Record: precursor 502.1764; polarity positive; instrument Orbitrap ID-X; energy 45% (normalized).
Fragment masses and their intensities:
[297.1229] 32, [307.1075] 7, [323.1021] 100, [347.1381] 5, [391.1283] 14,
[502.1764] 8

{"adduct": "[M+H]+", "neutral_mass": "501.1700", "candidate_formulas": "C28H24FN3O5 (-1.7 ppm), C19H26F2N7O5P (-2.0 ppm), C18H25ClF5N7O2 (+2.6 ppm), C22H29ClF5NO4 (-2.8 ppm), C16H35F3N3O5PS2 (-3.3 ppm); 182 CHNOPSFCl formulas within 5 ppm", "formula": "C28H24FN3O5", "class": "Organooxygen compounds / Ethers", "name": "Cabozantinib", "smiles": "Fc1ccc(NC(=O)C2(C(=O)Nc3ccc(Oc4ccnc5cc(OC)c(OC)cc45)cc3)CC2)cc1"}
